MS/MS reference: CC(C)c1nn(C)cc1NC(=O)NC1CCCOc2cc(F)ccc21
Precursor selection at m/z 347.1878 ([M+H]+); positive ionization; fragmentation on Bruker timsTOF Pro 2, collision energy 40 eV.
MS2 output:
# + [≤ 5 %]
96.056 109.077 123.092 141.078
# ++ [5–30 %]
109.045 125.047 137.077 165.071
# +++ [> 30 %]
124.051 166.098
CCS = 189.2
